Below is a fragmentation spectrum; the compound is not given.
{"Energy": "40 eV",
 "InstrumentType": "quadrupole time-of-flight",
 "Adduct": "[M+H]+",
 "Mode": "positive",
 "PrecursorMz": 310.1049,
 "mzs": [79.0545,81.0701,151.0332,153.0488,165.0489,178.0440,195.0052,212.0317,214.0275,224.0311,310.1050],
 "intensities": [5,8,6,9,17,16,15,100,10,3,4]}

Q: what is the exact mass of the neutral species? 309.0970. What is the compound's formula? C14H19N3OS2. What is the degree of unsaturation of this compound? 7. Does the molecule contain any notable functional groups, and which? thioether, thiophene, pyrimidine. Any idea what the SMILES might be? Cc1sc2nc(SCC3CCCCO3)nc(N)c2c1C.
